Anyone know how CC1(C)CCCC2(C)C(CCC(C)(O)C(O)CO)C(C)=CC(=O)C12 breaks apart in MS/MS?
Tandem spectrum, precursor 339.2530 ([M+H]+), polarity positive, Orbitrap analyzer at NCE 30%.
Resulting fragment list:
95.0855: 21% (C7H11+)
107.0856: 21% (C8H11+)
109.1012: 26% (C8H13+)
121.1012: 16% (C9H13+)
123.1169: 24% (C9H15+)
133.1013: 18% (C10H13+)
135.0806: 42% (C9H11O+)
137.0962: 31% (C9H13O+)
151.1119: 20% (C10H15O+)
161.1326: 18% (C12H17+)
205.1590: 38% (C14H21O+)
219.1745: 100% (C15H23O+)
291.2322: 19% (C19H31O2+)
303.2321: 16% (C20H31O2+)
321.2426: 34% (C20H33O3+)
